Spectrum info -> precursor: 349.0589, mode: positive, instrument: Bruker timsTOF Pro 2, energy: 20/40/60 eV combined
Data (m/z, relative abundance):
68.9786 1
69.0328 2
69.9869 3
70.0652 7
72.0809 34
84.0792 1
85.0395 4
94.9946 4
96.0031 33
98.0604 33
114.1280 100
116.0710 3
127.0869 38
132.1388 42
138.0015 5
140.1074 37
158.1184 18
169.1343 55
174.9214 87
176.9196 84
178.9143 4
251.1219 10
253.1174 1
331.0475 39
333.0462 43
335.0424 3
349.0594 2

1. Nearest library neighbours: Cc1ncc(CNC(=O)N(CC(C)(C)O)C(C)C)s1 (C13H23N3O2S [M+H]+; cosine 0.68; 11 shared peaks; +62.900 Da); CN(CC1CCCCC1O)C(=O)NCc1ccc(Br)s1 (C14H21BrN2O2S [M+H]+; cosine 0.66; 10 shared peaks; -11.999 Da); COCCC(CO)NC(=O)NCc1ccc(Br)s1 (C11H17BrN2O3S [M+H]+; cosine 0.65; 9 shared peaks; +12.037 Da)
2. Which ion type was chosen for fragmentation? [M+H]+
3. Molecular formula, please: C13H21BrN2O2S
4. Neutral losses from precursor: H2O (water) to 331.0475
5. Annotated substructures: alcohol, urea, thiophene, aryl bromide
6. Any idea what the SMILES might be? CC(C)N(CC(C)(C)O)C(=O)NCc1ccc(Br)s1
